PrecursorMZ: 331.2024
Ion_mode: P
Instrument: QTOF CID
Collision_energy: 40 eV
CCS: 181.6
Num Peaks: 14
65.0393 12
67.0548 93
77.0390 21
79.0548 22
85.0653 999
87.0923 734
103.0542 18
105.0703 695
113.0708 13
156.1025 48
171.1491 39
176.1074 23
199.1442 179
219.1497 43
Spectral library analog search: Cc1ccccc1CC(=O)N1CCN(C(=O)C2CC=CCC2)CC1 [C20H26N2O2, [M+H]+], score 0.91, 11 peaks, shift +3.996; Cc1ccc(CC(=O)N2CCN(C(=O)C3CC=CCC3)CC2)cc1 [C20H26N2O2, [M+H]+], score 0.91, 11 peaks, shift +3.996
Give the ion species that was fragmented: [M+H]+
Neutral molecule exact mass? 330.1943
Deduce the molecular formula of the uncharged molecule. C19H26N2O3
Annotated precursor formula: C19H27N2O3+
Assigned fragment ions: 199.1442 C10H19N2O2+, 105.0703 C8H9+, 87.0923 C4H11N2+, 85.0653 C5H9O+, 67.0548 C5H7+
Enter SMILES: C1CN(C(=O)Cc2ccc(C)cc2)CCN1C(=O)C1CCCCO1
